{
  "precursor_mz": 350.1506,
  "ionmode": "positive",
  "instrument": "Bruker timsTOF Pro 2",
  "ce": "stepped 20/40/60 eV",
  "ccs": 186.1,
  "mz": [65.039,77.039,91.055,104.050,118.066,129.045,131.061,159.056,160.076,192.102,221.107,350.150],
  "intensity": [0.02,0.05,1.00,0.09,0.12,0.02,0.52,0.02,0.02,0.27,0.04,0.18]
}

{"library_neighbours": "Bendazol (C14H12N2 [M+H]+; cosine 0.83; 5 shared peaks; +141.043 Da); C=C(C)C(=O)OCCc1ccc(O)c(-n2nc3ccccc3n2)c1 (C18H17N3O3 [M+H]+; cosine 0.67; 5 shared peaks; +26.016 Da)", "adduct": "[M+H]+", "formula": "C20H19N3O3", "fragments": "192.102 C11H14NO2+, 131.061 C8H7N2+, 118.066 C8H8N+, 104.050 C7H6N+, 91.055 C7H7+", "diagnostic_ions": "91.055 = benzyl/tropylium, 77.039 = phenyl", "rdbe": "13", "groups": "ester, amide, methoxy, benzene ring", "smiles": "COC(=O)CCN(Cc1ccccc1)C(=O)c1cnc2ccccc2n1"}
